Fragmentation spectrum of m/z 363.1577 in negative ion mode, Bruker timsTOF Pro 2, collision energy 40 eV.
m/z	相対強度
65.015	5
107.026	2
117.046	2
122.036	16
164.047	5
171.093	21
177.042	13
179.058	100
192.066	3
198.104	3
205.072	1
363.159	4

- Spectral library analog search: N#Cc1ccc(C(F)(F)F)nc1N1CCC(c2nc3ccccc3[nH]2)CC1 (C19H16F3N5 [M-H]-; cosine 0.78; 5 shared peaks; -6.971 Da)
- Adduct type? [M-H]-
- Empirical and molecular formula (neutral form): C19H20N6O2
- Major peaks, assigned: 198.104 C12H12N3-, 179.058 C7H7N4O2-, 177.042 C7H5N4O2-, 171.093 C11H11N2-, 164.047 C7H6N3O2-, 122.036 C5H4N3O-
- Structure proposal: Cn1c(N2CCC(c3nc4ccccc4[nH]3)CC2)c(C#N)c(=O)n(C)c1=O
